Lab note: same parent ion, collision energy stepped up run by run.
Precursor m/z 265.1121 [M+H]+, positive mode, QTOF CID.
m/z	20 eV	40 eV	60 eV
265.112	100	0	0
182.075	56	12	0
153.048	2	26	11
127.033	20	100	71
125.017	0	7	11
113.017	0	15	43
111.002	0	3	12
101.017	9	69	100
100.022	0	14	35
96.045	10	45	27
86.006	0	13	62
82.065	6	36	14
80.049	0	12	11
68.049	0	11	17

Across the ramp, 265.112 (C12H17N4OS+) is the base peak at the low end and 101.017 (C3H5N2S+) at the high end.
FRAGMENTS	182.075 C8H12N3S+, 153.048 C7H9N2S+, 127.033 C5H7N2S+, 125.017 C5H5N2S+, 113.017 C4H5N2S+, 111.002 C4H3N2S+, 101.017 C3H5N2S+, 96.045 C5H6NO+
FORMULA	C12H16N4OS
SMILES	Cc1cc(CN2CCN(c3nccs3)CC2)on1
